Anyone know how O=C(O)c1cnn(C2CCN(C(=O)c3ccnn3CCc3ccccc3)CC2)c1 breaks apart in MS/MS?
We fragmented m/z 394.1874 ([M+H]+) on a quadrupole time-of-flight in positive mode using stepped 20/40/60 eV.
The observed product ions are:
77.0391 <78> / 79.0550 <105> / 95.0267 <54> / 103.0549 <41> / 104.0558 <54> / 105.0704 <1000> / 131.0495 <136> / 165.0691 <41> / 169.0771 <30> / 178.0985 <138> / 181.0737 <32> / 199.0837 <42> / 200.0916 <31> / 272.1143 <148> / 353.1419 <43> / 376.1753 <121> / 394.1908 <736>.
CCS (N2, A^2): 197.6
